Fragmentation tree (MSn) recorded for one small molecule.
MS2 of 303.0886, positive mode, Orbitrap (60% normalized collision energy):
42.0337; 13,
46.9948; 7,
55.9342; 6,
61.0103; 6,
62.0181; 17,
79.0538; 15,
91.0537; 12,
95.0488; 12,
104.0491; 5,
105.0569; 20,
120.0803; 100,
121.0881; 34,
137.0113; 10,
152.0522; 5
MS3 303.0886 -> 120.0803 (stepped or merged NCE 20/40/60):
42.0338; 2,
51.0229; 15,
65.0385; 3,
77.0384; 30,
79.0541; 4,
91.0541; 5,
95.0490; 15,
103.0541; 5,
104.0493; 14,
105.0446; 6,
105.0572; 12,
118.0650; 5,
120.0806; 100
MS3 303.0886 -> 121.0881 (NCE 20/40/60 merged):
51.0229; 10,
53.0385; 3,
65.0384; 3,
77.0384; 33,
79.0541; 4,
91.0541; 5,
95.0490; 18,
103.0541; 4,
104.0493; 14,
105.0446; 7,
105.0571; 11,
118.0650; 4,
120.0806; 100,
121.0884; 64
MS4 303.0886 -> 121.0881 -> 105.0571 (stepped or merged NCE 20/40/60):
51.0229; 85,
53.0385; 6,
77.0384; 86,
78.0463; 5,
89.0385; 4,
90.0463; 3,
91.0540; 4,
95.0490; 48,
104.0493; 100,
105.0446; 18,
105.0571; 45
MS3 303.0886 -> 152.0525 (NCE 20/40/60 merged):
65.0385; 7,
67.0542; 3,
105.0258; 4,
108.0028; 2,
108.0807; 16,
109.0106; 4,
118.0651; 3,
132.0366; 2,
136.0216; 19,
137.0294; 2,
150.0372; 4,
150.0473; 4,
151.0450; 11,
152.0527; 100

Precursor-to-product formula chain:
C12H14F3N4S+ -(C4H4F3N3S)-> C8H10N+
Question: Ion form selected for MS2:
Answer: [M+H]+
Question: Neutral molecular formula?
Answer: C12H13F3N4S
Question: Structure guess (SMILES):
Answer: FC(F)(F)c1nn(C)c(=S)n1-c1cccc(N(C)C)c1
